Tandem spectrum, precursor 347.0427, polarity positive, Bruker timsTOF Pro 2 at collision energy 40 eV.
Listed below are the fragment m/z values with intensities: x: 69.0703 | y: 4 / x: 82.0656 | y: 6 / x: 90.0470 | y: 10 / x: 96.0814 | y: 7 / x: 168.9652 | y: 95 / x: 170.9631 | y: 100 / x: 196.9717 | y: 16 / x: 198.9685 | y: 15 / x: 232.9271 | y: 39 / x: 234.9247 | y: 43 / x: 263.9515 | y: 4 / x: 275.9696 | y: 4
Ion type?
[M+H]+
How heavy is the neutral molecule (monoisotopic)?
346.0351
Which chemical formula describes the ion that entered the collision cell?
C13H20BrN2O2S+
What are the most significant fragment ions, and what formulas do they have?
232.9271 C7H6BrO2S+; 168.9652 C7H6Br+; 96.0814 C6H10N+; 90.0470 C7H6+; 82.0656 C5H8N+
Fragment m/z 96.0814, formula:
C6H10N+
Precursor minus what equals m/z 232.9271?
C6H14N2
Give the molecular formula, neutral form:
C13H19BrN2O2S
Index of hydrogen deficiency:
5
What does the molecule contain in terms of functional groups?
primary amine; sulfonamide; benzene ring; piperidine; aryl bromide
Structure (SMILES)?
Cc1cc(S(=O)(=O)N2CCC(N)CC2C)ccc1Br
